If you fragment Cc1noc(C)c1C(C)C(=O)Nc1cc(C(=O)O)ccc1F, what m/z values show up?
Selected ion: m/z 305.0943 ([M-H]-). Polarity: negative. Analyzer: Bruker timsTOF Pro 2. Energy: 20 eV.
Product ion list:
[200.0720, 100]
[305.0949, 99] C15H14FN2O4-
[172.0771, 93]
[261.1044, 83] C14H14FN2O2-
[118.0304, 74] C7H4NO-
[244.0618, 19]
[124.0768, 17] C7H10NO-
[162.0196, 15] C8H4NO3-
[241.0982, 12] C14H13N2O2-
[285.0876, 10] C15H13N2O4-
[216.0664, 8]
[110.0410, 7] C6H5FN-
[226.0751, 5] C13H10N2O2-
[156.0816, 4]
[158.0612, 4]
[199.0865, 2]
